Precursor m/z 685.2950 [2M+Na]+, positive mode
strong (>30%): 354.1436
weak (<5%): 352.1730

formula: C17H21N3O4
instrument: Bruker timsTOF Pro 2
collision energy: 40 eV
ccs: 254.1
